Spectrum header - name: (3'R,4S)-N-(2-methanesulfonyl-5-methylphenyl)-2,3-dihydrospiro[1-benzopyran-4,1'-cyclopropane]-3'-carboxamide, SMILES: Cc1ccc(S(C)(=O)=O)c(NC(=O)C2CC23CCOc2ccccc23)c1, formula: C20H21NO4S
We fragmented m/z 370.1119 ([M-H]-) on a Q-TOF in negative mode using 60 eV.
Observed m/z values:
HIGH (over 30%): 105.058; 121.052; 169.020 | MID (5 to 30%): 104.049; 106.066; 119.051; 130.042; 143.051; 156.057; 157.065; 169.015; 184.044; 197.030 | LOW (up to 5%): 78.984; 115.053; 133.065; 156.996; 159.082
Ion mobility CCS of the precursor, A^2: 199.4
